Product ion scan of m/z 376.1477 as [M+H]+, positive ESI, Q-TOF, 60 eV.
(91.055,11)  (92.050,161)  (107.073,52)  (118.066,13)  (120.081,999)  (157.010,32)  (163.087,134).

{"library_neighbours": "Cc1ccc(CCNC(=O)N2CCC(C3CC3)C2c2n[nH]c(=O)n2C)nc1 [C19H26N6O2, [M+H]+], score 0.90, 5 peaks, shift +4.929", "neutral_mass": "375.1394", "formula": "C19H19F2N3O3", "fragments": "157.010 C7H3F2O2+; 120.081 C8H10N+; 107.073 C7H9N+; 92.050 C6H6N+", "smiles": "Cc1cccnc1CCNC(=O)N1CC2Oc3c(F)ccc(F)c3OC2C1"}
